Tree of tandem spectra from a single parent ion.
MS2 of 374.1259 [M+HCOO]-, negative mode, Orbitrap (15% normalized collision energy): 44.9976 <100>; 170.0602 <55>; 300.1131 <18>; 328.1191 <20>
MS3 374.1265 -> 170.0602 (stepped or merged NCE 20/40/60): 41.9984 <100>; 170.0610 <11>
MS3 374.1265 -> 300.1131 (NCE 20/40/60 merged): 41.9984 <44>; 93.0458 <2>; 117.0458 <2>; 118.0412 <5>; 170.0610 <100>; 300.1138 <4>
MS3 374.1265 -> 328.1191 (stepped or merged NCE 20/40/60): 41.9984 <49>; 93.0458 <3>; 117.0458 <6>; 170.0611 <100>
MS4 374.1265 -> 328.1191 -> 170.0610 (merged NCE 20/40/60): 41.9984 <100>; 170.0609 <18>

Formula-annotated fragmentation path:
C20H16N5O3- -(C9H8N4O2)-> C11H8NO-
C20H16N5O3- -(CH2O2)-> C19H14N5O- -(C8H6N4)-> C11H8NO-
FORMULA	C19H15N5O
SMILES	O=C(NCc1cn(-c2cccnc2)nn1)c1cccc2ccccc12
